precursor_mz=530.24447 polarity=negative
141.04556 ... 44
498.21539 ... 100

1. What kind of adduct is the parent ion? [M-H]-
2. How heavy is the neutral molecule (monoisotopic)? 531.2513
3. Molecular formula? C29H34ClN7O
4. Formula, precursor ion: C29H33ClN7O-
5. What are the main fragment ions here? 498.21539 C28H29ClN7-
6. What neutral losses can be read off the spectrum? CH4O (methanol) to 498.21539
7. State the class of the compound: Piperidines / Phenylpiperidines
8. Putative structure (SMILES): COc1cc(N2CCC(N3CCN(C)CC3)CC2)ccc1Nc1ncc(Cl)c(-c2c[nH]c3ccccc23)n1
9. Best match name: HG-14-10-04
10. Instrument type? Orbitrap ID-X
11. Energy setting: 60% (normalized)
